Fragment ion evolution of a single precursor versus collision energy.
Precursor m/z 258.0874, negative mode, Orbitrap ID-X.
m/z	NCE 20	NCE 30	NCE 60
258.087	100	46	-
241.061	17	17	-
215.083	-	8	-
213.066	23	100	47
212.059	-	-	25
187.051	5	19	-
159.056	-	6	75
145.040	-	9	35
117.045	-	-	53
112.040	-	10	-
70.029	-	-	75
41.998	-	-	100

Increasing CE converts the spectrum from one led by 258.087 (C13H12N3O3-) to one led by 41.998 (CNO-).
Adduct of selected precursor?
[M-H]-
Fragmentation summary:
241.061 C13H9N2O3-, 213.066 C12H9N2O2-, 212.059 C12H8N2O2-, 187.051 C10H7N2O2-, 159.056 C9H7N2O-, 145.040 C8H5N2O-, 117.045 C7H5N2-, 112.040 C5H6NO2-
Which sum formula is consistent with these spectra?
C13H13N3O3
Please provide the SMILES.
Nc1cccc2c1CN(C1CCC(=O)NC1=O)C2=O
Which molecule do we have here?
Lenalidomide
